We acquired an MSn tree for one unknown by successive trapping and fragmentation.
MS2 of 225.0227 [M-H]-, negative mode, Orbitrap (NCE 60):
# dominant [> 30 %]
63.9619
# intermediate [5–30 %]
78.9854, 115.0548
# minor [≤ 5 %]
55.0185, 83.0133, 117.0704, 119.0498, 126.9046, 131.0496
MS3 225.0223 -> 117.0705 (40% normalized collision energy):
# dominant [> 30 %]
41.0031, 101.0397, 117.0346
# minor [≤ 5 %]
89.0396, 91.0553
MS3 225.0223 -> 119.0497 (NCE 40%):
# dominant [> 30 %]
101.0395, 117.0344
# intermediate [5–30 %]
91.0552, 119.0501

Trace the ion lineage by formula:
C10H9O4S- -(CO4S)-> C9H9-
C10H9O4S- -(C2H2O3S)-> C8H7O-
FORMULA: C10H10O4S
SMILES: O=C(O)CC1CS(=O)(=O)c2ccccc21
